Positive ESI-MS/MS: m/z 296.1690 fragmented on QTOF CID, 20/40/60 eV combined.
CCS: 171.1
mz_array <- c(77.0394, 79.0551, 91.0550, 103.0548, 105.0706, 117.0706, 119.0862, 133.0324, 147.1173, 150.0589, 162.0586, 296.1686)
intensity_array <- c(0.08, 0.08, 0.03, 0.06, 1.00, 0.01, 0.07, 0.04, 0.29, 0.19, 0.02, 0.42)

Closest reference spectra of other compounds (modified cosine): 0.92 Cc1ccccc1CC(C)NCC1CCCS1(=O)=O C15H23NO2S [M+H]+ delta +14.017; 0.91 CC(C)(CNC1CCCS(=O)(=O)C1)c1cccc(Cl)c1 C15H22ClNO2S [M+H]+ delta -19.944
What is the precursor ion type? [M+H]+
Candidate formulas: C9H25N7S2 (+1.5 ppm), C13H24ClF2N3 (-3.2 ppm), C16H25NO2S (+3.8 ppm); 14 CHNOPSFCl formulas within 10 ppm
State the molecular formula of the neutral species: C16H25NO2S
Major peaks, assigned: 150.0589 C5H12NO2S+; 147.1173 C11H15+; 77.0394 C6H5+
Structure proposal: Cc1cccc(C(C)(C)CNC2CCCS(=O)(=O)C2)c1
